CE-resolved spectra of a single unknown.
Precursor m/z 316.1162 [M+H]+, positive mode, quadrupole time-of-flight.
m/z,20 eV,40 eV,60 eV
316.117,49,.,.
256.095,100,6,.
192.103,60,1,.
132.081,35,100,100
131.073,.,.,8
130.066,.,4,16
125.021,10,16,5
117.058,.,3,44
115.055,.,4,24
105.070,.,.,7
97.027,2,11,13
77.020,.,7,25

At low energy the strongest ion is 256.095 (C13H13F3NO+), but at high energy 132.081 (C9H10N+) outgrows it.
Question: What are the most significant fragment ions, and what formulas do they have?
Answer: 256.095 C13H13F3NO+; 132.081 C9H10N+; 130.066 C6H9FNO+; 125.021 C4H4F3O+; 117.058 C5H8FNO+; 115.055 C9H7+; 97.027 C3H4F3+; 77.020 C3H3F2+
Question: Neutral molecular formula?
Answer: C15H16F3NO3
Question: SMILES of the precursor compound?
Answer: COC(=O)C1CCN(C(=O)CCC(F)(F)F)c2ccccc21
